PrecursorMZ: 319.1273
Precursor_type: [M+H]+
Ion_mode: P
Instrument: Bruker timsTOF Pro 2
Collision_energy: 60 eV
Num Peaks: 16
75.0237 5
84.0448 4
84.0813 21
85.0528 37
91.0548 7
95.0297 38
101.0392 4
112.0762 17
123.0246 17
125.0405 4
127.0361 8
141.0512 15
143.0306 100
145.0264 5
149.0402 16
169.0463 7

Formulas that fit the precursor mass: C14H17F3N2O3 (+2.8 ppm), C7H20F2N8S2 (-6.3 ppm), C11H18N4O7 (+7.8 ppm); 57 CHNOPSFCl formulas within 10 ppm
Which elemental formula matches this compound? C14H17F3N2O3
Looking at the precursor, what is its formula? C14H18F3N2O3+
Fragment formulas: 143.0306 C7H5F2O+, 85.0528 C4H7NO+, 84.0813 C5H10N+
Compound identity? 4-{2-[2-(trifluoromethyl)phenoxy]ethyl}morpholine-3-carboxamide
Compound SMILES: NC(=O)C1COCCN1CCOc1ccccc1C(F)(F)F
